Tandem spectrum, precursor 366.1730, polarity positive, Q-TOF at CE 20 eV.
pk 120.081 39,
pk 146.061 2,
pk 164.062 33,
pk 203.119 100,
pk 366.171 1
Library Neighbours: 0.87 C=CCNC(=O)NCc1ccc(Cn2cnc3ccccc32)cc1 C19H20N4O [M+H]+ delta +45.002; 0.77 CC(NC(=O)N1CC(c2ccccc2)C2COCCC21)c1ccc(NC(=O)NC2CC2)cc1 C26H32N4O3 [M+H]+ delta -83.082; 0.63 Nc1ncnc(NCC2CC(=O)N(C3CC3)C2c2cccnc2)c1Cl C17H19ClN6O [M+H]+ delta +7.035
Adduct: [M+H]+
Formula: C20H20FN5O
Fragments: 203.119 C12H15N2O+, 164.062 C8H7FN3+, 120.081 C8H10N+
Smiles: CC(Nc1ncnc2c(F)cccc12)c1ccc(NC(=O)NC2CC2)cc1
